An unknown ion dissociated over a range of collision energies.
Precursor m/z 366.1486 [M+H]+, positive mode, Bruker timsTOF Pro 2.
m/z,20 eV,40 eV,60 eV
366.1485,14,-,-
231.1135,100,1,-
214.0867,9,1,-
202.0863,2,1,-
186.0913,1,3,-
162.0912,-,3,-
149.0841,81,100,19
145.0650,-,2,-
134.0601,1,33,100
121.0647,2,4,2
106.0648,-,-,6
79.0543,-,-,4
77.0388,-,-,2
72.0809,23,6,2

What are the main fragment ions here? 149.0841 C9H11NO+, 134.0601 C8H8NO+, 72.0809 C4H10N+
Proposed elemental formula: C17H23N3O4S
Give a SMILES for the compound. COc1ccc(C(CNS(=O)(=O)Cc2ccon2)N2CCCC2)cc1
Name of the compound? N-[2-(4-methoxyphenyl)-2-(pyrrolidin-1-yl)ethyl]-1-(1,2-oxazol-3-yl)methanesulfonamide
